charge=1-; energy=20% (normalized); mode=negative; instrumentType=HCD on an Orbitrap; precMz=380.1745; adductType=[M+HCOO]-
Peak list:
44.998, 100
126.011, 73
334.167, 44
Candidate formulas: C17H26N3O2P (+0.1 ppm), C18H26ClN3O (-0.4 ppm), C11H25F4N5S (-1.1 ppm), C13H23F2N5O3 (-1.8 ppm); 12 CHNOPSFCl formulas within 5 ppm
Molecular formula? C18H26ClN3O
Elemental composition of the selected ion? C19H27ClN3O3-
How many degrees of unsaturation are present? 7
Record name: 1-(2-Chlorophenyl)-3-((1-cyclopentylpiperidin-4-yl)methyl)urea
What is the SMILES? O=C(NCC1CCN(C2CCCC2)CC1)Nc1ccccc1Cl
